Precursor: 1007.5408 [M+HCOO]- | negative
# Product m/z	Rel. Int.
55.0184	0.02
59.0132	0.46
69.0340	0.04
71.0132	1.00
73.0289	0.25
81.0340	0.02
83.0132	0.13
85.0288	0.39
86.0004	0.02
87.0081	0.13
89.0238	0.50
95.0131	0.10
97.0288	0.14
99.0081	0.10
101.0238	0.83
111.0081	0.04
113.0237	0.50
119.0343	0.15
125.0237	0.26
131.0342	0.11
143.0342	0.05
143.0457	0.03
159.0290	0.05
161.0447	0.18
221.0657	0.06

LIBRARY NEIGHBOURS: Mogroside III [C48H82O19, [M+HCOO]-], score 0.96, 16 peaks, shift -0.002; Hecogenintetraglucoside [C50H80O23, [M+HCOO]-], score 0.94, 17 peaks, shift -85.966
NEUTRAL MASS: 962.5450
FORMULA: C48H82O19
FRAGMENTS: 113.0237 C5H5O3-, 101.0238 C4H5O3-, 71.0132 C3H3O2-
RDBE: 8
CLASS: Lipids and lipid-like molecules > Steroids and steroid derivatives
GROUPS: alcohol; glycoside; steroid-type tetracycle
NAME: Mogroside III A1
SMILES: C(CC(C)C1CCC2(C)C3CC=C4C(CCC(O)C4(C)C)C3(C)C(O)CC12C)C(OC1OC(COC2OC(CO)C(O)C(O)C2O)C(O)C(O)C1OC1OC(CO)C(O)C(O)C1O)C(C)(C)O
INSTRUMENT: Orbitrap ID-X
COLLISION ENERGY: 60% (normalized)
